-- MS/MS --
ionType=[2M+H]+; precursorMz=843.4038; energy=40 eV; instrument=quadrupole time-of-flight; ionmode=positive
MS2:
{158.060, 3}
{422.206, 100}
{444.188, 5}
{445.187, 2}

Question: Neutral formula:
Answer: C22H26F3N3O2
Question: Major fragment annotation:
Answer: 158.060 C10H8NO+
Question: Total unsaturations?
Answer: 10
Question: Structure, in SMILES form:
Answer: Cn1ccc2cc(C(=O)N3CCC(C4CCCN(C(=O)C(F)(F)F)C4)CC3)ccc21
Question: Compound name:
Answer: 2,2,2-trifluoro-1-[1'-(1-methyl-1H-indole-5-carbonyl)-[3,4'-bipiperidin]-1-yl]ethan-1-one
